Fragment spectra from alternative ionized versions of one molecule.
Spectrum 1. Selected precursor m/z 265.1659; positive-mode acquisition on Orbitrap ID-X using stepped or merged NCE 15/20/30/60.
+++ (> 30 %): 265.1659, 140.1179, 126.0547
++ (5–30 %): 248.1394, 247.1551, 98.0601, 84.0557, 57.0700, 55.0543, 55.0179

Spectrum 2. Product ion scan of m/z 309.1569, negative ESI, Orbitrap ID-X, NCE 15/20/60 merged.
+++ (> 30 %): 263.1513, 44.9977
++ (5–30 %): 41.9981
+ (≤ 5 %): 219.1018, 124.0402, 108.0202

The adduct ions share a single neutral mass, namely 264.1586 from 265.1659 as [M+H]+, 264.1587 from 309.1569 as [M+HCOO]-.
Question: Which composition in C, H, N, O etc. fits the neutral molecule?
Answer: C13H20N4O2
Question: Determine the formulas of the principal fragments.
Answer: from the [M+HCOO]- precursor, 263.1513 C13H19N4O2-, 124.0402 C6H6NO2-, 108.0202 C4H2N3O-, 41.9981 CNO-
Question: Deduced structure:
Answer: CC(C)Cn1cc(NC(=O)C2CCNC(=O)C2)cn1
